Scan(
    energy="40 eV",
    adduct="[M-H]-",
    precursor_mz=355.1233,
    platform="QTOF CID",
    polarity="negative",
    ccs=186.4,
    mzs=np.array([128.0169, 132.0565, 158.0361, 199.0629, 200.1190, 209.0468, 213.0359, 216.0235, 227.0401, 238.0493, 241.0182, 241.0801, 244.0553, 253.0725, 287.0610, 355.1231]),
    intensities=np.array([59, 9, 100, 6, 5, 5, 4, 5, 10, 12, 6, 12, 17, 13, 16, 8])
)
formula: C18H20N4O2S
smiles: COCc1nc(C(=O)Nc2nc3ccccc3n2C2CCCC2)cs1
